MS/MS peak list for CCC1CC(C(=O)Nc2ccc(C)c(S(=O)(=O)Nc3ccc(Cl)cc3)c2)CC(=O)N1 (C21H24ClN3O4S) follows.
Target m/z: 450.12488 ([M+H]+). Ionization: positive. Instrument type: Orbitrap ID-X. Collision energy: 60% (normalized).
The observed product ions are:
1) 55.05401=53% <C4H7+>
2) 58.06488=10% <C3H8N+>
3) 81.06949=9% <C6H9+>
4) 83.08514=31% <C6H11+>
5) 98.09609=8% <C6H12N+>
6) 108.08039=14% <C7H10N+>
7) 109.06445=4% <C7H9O+>
8) 110.05965=20% <C6H8NO+>
9) 126.09096=19% <C7H12NO+>
10) 127.01798=100% <C9H3O+>
11) 136.07533=8% <C8H10NO+>
12) 154.08585=12% <C8H12NO2+>
